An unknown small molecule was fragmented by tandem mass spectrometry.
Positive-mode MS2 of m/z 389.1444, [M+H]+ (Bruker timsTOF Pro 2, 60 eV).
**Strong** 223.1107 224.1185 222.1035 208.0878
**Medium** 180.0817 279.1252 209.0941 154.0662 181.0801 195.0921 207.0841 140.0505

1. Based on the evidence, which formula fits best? C22H20N4OS
2. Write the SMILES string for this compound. C(=O)(c1cc(-c2ccccc2)nc2c1c(C)nn2C)N1CCc2sccc2C1
